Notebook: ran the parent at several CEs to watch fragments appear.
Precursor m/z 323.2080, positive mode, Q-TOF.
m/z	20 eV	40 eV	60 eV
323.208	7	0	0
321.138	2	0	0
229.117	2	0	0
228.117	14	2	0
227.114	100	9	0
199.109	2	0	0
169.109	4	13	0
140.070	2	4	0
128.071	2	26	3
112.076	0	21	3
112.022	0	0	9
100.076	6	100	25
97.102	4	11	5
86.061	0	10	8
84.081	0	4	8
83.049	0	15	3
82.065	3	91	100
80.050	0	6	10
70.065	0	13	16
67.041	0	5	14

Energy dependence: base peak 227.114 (C9H15N4O3+) at low CE -> 82.065 (C5H8N+) at high CE.
- Precursor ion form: [M+H]+
- Product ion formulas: 227.114 C9H15N4O3+, 169.109 C7H13N4O+, 128.071 C6H10NO2+, 112.076 C6H10NO+, 100.076 C5H10NO+, 97.102 C7H13+, 86.061 C4H8NO+, 83.049 C5H7O+
- Which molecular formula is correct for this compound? C16H26N4O3
- Structural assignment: CC1CCC(OCC(=O)N2CCC(O)(Cn3ccnn3)C2)CC1
